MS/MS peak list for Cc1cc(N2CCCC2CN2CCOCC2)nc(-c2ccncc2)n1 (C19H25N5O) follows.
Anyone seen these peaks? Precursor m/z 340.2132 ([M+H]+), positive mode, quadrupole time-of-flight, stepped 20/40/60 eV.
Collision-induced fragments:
<pre>
(253.1465 100%)
(340.2148 46%)
(225.1145 11%)
(199.0987 11%)
(170.0722 6%)
(211.0988 5%)
(105.0452 5%)
(212.1078 3%)
</pre>
Ion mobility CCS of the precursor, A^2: 179.8
